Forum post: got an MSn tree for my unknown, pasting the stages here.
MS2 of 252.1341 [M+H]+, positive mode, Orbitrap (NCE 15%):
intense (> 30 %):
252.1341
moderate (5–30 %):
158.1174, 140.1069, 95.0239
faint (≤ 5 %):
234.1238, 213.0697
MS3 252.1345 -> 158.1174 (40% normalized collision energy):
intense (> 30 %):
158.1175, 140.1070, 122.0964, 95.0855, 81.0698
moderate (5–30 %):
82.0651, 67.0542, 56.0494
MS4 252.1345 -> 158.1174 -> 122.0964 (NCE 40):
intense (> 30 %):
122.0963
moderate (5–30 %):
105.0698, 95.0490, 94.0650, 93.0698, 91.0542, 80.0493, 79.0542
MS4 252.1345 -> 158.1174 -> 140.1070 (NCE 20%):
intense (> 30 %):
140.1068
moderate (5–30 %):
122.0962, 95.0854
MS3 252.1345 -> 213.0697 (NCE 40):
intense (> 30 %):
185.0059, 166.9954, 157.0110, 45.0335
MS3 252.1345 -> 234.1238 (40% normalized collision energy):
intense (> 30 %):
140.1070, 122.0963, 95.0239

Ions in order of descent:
C12H18N3O3+ -(C4H2N2O)-> C8H16NO2+ -(H4O2)-> C8H12N+
C12H18N3O3+ -(C4H2N2O)-> C8H16NO2+ -(H2O)-> C8H14NO+
C12H18N3O3+ -(H2O)-> C12H16N3O2+
Best-fit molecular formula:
C12H17N3O3
Structure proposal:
O=C(O)CCC1CCN(C(=O)c2cn[nH]c2)CC1
